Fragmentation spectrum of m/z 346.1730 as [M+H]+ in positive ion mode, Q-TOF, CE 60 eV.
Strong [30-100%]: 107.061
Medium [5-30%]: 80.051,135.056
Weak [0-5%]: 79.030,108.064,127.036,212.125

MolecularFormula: C19H21F2N3O. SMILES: O=C(CCc1ccncn1)N1CCC(Cc2ccc(F)c(F)c2)CC1.
